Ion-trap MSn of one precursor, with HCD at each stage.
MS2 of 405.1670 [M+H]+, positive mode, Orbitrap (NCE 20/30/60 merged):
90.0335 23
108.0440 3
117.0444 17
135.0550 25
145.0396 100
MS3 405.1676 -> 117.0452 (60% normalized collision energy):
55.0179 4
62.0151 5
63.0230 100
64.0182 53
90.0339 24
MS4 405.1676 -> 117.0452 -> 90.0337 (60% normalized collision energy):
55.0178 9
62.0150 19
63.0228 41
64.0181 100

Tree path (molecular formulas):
C21H21N6O3+ -(C14H16N4O3)-> C7H5N2+ -(CHN)-> C6H4N+
Formula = C21H20N6O3
Smiles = O=C1COCC(CC2CN(C(=O)c3cccc(-n4cnnn4)c3)c3ccccc32)N1
